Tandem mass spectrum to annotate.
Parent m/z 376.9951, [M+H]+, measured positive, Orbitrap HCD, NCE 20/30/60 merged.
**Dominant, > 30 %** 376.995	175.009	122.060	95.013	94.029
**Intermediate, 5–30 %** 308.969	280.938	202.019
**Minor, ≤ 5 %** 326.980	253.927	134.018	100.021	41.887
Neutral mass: 375.9881
Which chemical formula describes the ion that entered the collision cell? C16H14BrN2O2S+
What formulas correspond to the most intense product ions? 308.969 C12H10BrN2OS+; 280.938 C10H6BrN2OS+; 202.019 C10H6N2OS+; 122.060 C7H8NO+; 95.013 C5H3O2+; 94.029 C5H4NO+
What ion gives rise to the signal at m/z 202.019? C10H6N2OS+
From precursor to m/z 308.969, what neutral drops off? C4H4O
Molecular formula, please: C16H13BrN2O2S
DBE: 11
Functional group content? amide; benzene ring; furan; thiazole; aryl bromide
Connectivity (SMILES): CCN(C(=O)c1ccco1)c1nc(-c2ccc(Br)cc2)cs1
